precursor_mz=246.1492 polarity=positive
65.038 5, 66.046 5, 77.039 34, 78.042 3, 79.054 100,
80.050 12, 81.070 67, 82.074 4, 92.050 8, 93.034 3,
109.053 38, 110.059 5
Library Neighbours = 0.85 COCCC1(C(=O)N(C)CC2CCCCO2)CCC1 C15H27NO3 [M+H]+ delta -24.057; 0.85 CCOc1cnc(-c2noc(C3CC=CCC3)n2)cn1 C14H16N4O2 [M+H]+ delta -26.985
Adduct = [M+H]+
Neutral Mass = 245.1416
Formula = C15H19NO2
Fragments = 109.053 C6H7NO+; 81.070 C6H9+; 80.050 C5H6N+; 79.054 C6H7+; 77.039 C6H5+
Diagnostic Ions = 77.039 = phenyl
Rdbe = 7
Smiles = CCOc1ccccc1NC(=O)C1CC=CCC1
Name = N-(2-ethoxyphenyl)cyclohex-3-ene-1-carboxamide
Instrument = Bruker timsTOF Pro 2
Collision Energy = 60 eV
Ccs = 155.1
